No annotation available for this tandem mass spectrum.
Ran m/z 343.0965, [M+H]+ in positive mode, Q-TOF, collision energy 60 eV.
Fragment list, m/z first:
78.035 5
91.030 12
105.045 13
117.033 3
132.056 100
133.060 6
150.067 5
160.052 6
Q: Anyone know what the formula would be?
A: C17H15ClN4O2
Q: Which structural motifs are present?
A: amide, benzene ring, pyridine, imidazole, aryl chloride
Q: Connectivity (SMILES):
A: CC1CN(C(=O)c2ccnc3c2ncn3C)c2cccc(Cl)c2O1
